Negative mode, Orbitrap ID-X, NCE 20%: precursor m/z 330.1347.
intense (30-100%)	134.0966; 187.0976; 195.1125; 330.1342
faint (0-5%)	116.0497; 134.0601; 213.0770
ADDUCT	[M-H]-
FORMULA	C19H17N5O
